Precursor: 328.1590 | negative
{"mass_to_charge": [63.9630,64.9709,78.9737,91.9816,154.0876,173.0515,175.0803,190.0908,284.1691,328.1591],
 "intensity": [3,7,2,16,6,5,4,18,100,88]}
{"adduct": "[M-H]-", "neutral_mass": "329.1661", "formula": "C16H27NO4S", "smiles": "CC1(CS(=O)(=O)N2CCC3(C(=O)O)CCCC23)CCCCC1", "instrument": "Bruker timsTOF Pro 2", "collision_energy": "stepped 20/40/60 eV", "ccs": "176.8"}
